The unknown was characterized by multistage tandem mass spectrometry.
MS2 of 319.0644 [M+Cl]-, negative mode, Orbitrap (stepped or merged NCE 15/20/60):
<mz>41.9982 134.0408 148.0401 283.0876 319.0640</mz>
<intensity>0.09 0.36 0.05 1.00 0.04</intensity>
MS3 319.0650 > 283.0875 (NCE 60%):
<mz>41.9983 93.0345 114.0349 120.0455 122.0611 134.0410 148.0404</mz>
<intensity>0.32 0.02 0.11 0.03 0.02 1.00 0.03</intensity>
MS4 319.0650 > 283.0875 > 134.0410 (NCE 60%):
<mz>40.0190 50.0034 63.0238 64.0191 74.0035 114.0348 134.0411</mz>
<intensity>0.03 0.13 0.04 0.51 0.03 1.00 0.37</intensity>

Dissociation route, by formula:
C16H13ClFN2O2- -(ClH)-> C16H12FN2O2- -(C8H7NO2)-> C8H5FN-
Q: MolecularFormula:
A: C16H13FN2O2
Q: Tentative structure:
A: c12cc(F)ccc1[nH]c(C(=O)NCc1cccc(O)c1)c2
